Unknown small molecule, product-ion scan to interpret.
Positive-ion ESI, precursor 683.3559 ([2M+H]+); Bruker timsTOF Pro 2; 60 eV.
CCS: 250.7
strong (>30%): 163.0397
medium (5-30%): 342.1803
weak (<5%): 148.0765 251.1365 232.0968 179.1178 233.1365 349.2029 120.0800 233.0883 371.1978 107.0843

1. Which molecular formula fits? C19H23N3O3
2. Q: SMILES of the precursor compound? Cc1nn(C)c(C)c1C1CCCN1C(=O)c1cccc2c1OCCO2
